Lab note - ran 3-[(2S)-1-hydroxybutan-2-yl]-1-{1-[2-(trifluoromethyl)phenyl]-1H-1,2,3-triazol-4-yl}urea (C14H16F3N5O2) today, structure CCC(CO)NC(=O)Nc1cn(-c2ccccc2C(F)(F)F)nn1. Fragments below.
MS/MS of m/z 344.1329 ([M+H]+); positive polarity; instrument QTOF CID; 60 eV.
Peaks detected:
dominant [>30%]: 127.0357 [C7H5F2+] 134.0402 154.0468 | intermediate [5-30%]: 107.0295 [C7H4F+] 116.0496 152.0310 181.0577
